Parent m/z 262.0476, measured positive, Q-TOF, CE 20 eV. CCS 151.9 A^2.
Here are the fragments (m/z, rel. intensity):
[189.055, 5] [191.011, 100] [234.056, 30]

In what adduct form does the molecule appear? [M+H-NH3]+
Neutral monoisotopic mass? 278.0678
What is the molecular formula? C11H10F4N2O2
Formula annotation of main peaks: 191.011 C8H3F4O+
Compound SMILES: CC(NC(=O)c1cc(F)cc(C(F)(F)F)c1)C(N)=O
Chemical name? (2S)-2-{[3-fluoro-5-(trifluoromethyl)phenyl]formamido}propanamide
